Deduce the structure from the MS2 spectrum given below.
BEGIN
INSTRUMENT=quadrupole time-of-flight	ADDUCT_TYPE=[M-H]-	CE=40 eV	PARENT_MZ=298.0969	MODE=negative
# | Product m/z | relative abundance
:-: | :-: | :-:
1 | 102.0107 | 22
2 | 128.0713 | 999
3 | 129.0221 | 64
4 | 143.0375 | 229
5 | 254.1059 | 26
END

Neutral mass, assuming [M-H]-: 298.0969 + 1.0073 = 299.1042 Da.
Got 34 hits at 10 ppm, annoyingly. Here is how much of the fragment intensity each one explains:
C8H15F2N5O5 +0.2 ppm, 100%
C13H18ClN3O3 +1.7 ppm, 100%
C14H13N5O3 +7.8 ppm, 100%
Same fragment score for C13H18ClN3O3 and C14H13N5O3; reported formula C13H18ClN3O3 (error +1.7 ppm, RDBE 6).
The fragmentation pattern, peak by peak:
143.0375 C6H8ClN2-, loss of C7H9NO3
129.0221 C5H6ClN2-, loss of C8H11NO3
128.0713 C6H10NO2-, loss of C7H7ClN2O
Assign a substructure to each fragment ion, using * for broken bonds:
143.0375 *Cn1nc(C)c(Cl)c1C
129.0221 *n1nc(C)c(Cl)c1C
128.0713 *N1CCCC(C(=O)O)C1
With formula C13H18ClN3O3, the structure that explains the spectrum is Cc1nn(CC(=O)N2CCCC(C(=O)O)C2)c(C)c1Cl.
